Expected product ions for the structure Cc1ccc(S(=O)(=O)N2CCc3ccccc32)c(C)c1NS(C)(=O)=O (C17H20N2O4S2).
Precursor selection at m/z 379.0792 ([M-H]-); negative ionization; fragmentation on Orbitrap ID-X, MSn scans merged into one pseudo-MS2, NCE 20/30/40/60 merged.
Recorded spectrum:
<peaks>
63.9622 : 40.5 O2S-
78.9856 : 57.8 CH3O2S-
108.0451 : 100.0
120.0452 : 17.6
150.0554 : 47.8
197.0505 : 13.0 C9H11NO2S-
200.0380 : 49.8
212.0380 : 41.0
</peaks>
